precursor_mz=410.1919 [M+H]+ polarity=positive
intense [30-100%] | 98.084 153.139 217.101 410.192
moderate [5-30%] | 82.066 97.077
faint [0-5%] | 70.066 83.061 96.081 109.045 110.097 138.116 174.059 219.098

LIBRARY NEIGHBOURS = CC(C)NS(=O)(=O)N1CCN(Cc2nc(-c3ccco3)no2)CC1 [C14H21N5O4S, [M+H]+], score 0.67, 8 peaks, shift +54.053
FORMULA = C20H28FN3O3S
FRAGMENTS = 153.139 C9H17N2+, 138.116 C8H14N2+, 110.097 C7H12N+, 98.084 C5H10N2+, 97.077 C5H9N2+, 83.061 C4H7N2+, 82.066 C5H8N+, 70.066 C4H8N+
DIAGNOSTIC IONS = 109.045 = fluorobenzyl
NAME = N-cyclopropyl-2-[4-(1,1-dioxo-1lambda6-thiolan-3-yl)piperazin-1-yl]-N-[(2-fluorophenyl)methyl]acetamide
SMILES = O=C(CN1CCN(C2CCS(=O)(=O)C2)CC1)N(Cc1ccccc1F)C1CC1
INSTRUMENT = Bruker timsTOF Pro 2
COLLISION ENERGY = 20/40/60 eV combined
CCS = 202.3
